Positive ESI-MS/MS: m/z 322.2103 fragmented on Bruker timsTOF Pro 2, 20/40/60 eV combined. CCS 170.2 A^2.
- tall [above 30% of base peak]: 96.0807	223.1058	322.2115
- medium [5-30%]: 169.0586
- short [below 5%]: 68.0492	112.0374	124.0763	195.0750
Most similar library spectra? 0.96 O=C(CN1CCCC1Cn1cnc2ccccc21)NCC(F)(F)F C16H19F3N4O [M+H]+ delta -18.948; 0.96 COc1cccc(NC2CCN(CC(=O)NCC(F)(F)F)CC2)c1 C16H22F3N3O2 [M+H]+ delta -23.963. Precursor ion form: [M+H]+. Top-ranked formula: C15H26F3N3O. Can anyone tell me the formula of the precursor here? C15H27F3N3O+. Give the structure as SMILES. O=C(CN1CCCC(N2CCCCCC2)C1)NCC(F)(F)F. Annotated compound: 2-[3-(azepan-1-yl)piperidin-1-yl]-N-(2,2,2-trifluoroethyl)acetamide.
